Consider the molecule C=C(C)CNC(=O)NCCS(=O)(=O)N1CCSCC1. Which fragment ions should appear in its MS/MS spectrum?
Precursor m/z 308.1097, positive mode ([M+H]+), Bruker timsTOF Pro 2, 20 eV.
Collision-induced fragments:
- 30-100%: 205.0647 [C7H13N2O3S+]
- 5-30%: 104.0539 [C4H10NS+]; 108.0120 [C2H6NO2S+]; 211.0581 [C6H15N2O2S2+]
- 0-5%: 127.0875 [C6H11N2O+]; 141.1033 [C7H13N2O+]
CCS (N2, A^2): 247.5
